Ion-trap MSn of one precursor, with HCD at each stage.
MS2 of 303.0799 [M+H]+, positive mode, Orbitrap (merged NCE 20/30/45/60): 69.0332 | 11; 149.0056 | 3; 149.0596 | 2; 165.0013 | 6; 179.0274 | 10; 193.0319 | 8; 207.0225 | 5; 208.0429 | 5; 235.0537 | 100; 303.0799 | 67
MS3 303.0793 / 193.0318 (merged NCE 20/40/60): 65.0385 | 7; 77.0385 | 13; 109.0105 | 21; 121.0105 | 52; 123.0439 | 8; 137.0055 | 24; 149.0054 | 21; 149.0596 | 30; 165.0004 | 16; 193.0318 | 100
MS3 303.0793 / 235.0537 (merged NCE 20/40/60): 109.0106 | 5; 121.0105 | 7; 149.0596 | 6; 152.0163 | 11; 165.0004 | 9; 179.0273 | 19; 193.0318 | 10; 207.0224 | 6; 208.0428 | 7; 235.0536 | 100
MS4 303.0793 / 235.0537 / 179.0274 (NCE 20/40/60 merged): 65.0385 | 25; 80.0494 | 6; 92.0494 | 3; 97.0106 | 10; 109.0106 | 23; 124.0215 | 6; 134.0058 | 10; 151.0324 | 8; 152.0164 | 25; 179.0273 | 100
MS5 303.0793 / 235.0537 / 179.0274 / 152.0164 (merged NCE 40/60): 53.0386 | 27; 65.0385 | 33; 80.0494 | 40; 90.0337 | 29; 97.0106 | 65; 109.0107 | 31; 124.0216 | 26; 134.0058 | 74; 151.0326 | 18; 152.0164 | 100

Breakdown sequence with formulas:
C15H15N2O3S+, minus C4H4O gives C11H11N2O2S+, minus C3H4O gives C8H7N2OS+, minus CHN gives C7H6NOS+
Q: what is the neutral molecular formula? C15H14N2O3S
SMILES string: c12cc(-c3csc(NC(=O)C4CC4)n3)ccc1OCCO2
